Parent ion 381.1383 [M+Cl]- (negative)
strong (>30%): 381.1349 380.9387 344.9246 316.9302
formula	C22H22N2O2
instrument	Orbitrap ID-X
collision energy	NCE 15/20/60 merged
